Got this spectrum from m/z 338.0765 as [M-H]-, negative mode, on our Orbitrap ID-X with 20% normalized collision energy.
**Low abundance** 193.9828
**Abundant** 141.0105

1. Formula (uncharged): C17H16ClF2NO2
2. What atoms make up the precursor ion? C17H15ClF2NO2-
3. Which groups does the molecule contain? amide; benzene ring; aryl fluoride; aryl chloride
4. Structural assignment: Cc1cc(Cl)ccc1OCCCC(=O)Nc1ccc(F)cc1F
5. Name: 4-(4-chloro-2-methylphenoxy)-N-(2,4-difluorophenyl)butanamide
